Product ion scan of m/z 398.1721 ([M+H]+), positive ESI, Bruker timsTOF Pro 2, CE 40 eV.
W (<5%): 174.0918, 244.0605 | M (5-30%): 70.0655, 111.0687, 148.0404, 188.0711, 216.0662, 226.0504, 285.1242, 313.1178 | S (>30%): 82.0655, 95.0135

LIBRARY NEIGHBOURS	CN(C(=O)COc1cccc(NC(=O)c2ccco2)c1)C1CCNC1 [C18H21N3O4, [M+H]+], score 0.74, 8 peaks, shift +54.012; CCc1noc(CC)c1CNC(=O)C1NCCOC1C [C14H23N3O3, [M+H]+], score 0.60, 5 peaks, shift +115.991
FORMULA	C21H23N3O5
SMILES	O=C(Nc1cccc(OCC(=O)N2CCCC2C(=O)NC2CC2)c1)c1ccco1
